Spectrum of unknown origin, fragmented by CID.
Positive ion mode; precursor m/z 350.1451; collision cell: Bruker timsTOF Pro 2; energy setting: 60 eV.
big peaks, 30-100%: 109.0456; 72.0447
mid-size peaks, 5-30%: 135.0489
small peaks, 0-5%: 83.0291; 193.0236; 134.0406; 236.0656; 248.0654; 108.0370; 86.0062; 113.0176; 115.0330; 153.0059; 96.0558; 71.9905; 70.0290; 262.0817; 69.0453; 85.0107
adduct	[M+H]+
neutral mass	349.1373
fragments	193.0236 C9H6FN2S+, 109.0456 C7H6F+, 72.0447 C3H6NO+
formula	C16H20FN5OS
rdbe	9
smiles	CN(C)C(=O)N1CCN(c2nnc(Cc3ccccc3F)s2)CC1
